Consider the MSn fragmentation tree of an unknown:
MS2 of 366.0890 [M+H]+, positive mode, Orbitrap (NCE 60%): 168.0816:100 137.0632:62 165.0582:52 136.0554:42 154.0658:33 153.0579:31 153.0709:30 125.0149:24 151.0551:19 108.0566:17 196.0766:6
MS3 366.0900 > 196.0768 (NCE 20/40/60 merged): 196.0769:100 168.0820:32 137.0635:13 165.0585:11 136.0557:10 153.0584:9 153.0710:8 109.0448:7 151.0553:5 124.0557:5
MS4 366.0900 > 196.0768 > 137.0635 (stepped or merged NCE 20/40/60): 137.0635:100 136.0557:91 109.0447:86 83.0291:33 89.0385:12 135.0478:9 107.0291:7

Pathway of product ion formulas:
C18H18ClFNO4+ -(C8H7ClO2)-> C10H11FNO2+ -(C2H3O2)-> C8H8FN+
{"formula": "C18H17ClFNO4", "smiles": "O(C)c1ccc(N2Cc3cc(Cl)cc(OC)c3OC(C)C2=O)cc1F"}
